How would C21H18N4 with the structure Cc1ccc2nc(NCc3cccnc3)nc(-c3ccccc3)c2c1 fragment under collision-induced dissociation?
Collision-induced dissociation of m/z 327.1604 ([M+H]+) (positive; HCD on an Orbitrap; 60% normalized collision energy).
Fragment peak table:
mz=65.0386; int=22 | mz=92.0494; int=100; id=C6H6N+ | mz=110.0600; int=6 | mz=220.0873; int=43; id=C14H10N3+ | mz=234.1030; int=12; id=C15H12N3+ | mz=235.1107; int=5; id=C15H13N3+ | mz=310.1341; int=3; id=C21H16N3+
